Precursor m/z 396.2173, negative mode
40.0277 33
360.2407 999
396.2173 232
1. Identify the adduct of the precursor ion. [M+Cl]-
2. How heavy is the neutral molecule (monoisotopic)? 361.2478
3. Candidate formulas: C19H31N5O2 (+0.3 ppm), C16H32FN5O3 (-2.8 ppm), C18H35NO6 (+4.0 ppm); 8 CHNOPSFCl formulas within 5 ppm
4. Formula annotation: C19H31N5O2
5. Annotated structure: CN1CCC(N2CCC(CCNC(=O)c3ccc(C(N)=O)[nH]3)CC2)CC1
6. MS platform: Orbitrap ID-X
7. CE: 15% (normalized)
